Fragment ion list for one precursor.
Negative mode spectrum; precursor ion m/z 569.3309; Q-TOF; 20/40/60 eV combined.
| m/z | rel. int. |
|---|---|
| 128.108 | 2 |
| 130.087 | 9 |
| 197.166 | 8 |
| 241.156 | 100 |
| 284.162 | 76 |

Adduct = [2M-H]-
Formula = C13H23N3O4
Smiles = CC(C)CC(NC(=O)C1CCCN(C(N)=O)C1)C(=O)O
